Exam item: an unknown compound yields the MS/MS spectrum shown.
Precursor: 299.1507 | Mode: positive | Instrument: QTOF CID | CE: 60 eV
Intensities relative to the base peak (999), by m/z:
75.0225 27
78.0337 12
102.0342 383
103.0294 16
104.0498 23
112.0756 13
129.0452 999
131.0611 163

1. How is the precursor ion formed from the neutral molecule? [M+H]+
2. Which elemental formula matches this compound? C16H18N4O2
3. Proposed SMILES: CN1CCOC2CN(C(=O)c3nccc4cccnc34)CC21
